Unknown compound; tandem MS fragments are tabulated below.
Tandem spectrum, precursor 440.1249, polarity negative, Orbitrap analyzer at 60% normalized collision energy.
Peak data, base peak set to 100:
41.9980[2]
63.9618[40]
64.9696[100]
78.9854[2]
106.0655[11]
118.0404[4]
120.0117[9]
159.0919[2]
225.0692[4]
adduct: [M-H]-
formula: C20H22F3N3O3S
smiles: O=C(NCCS(=O)(=O)N1CCN(c2ccccc2)CC1)c1ccccc1C(F)(F)F
